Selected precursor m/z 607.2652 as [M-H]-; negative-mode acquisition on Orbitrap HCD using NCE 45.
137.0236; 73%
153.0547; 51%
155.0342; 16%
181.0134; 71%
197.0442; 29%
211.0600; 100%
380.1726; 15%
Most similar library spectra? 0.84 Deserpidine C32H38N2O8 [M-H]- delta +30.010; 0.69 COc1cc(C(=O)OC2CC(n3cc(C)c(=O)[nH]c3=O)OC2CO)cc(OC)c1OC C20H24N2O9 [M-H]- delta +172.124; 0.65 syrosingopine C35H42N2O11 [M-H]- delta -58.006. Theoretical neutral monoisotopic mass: 608.2734. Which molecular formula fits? C33H40N2O9. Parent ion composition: C33H39N2O9-. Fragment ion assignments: 211.0600 C10H11O5-, 197.0442 C9H9O5-, 155.0342 C7H7O4-, 153.0547 C8H9O3-. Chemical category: Yohimbine alkaloids. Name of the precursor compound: reserpine. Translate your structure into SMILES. COC(=O)C1C2CC3c4[nH]c5cc(OC)ccc5c4CCN3CC2CC(OC(=O)c2cc(OC)c(OC)c(OC)c2)C1OC. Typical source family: Apocynaceae.
